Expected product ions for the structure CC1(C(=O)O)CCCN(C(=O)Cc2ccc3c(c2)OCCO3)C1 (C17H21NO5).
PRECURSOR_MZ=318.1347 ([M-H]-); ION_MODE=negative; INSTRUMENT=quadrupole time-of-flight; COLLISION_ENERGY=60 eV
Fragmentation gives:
LARGE: 121.029 [C7H5O2-] 142.087 [C7H12NO2-]
MEDIUM: 93.034 [C6H5O-]
Collision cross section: 193.2
